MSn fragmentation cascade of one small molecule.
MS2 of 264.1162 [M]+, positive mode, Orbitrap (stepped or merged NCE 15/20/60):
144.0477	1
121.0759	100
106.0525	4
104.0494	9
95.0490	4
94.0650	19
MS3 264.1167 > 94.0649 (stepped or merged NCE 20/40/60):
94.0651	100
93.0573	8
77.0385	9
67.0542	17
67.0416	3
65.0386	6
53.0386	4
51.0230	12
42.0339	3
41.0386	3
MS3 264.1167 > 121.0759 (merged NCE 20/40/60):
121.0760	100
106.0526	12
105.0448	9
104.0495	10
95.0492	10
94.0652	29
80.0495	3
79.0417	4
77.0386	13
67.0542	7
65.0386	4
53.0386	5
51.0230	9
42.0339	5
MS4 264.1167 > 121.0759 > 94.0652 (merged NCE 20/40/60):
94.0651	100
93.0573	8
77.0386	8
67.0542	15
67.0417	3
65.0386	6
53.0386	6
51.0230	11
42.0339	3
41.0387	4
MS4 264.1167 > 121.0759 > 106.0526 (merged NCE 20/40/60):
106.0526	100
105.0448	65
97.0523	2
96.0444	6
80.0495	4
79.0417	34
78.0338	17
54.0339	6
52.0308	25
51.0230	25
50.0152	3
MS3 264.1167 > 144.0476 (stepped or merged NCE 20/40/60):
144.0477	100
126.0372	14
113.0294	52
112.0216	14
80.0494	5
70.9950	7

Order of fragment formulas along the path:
C13H18N3OS+ -(C7H10N2OS)-> C6H8N+
C13H18N3OS+ -(C6H9NOS)-> C7H9N2+ -(CHN)-> C6H8N+
C13H18N3OS+ -(C6H9NOS)-> C7H9N2+ -(CH3)-> C6H6N2+
C13H18N3OS+ -(C7H8N2)-> C6H10NOS+
- Which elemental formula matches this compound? C13H18N3OS+
- Give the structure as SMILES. c1(CCO)sc[n+](Cc2ccc(C)nc2N)c1C
